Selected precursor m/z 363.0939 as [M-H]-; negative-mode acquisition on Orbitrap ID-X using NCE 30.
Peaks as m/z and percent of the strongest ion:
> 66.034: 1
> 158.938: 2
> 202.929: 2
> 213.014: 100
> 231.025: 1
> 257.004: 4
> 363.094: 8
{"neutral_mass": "364.1010", "formula": "C16H14F6N2O", "groups": "amide; benzene ring; trifluoromethyl", "smiles": "O=C(NCCCn1cccc1)c1cc(C(F)(F)F)cc(C(F)(F)F)c1"}
